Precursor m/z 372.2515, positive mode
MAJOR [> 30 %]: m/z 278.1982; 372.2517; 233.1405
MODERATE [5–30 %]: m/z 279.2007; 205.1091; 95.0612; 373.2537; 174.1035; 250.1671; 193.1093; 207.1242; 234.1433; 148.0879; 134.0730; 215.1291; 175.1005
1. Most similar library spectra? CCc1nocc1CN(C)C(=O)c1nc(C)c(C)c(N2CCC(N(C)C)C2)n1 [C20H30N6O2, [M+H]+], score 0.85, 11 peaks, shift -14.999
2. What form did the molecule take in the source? [M+H]+
3. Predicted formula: C19H29N7O
4. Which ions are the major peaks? 278.1982 C14H24N5O+; 233.1405 C12H17N4O+; 205.1091 C10H13N4O+; 174.1035 C10H12N3+; 95.0612 C5H7N2+
5. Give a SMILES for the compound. Cc1n[nH]cc1CN(C)C(=O)c1nc(C)c(C)c(N2CCC(N(C)C)C2)n1
6. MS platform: Bruker timsTOF Pro 2
7. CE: stepped 20/40/60 eV
8. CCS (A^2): 190.8
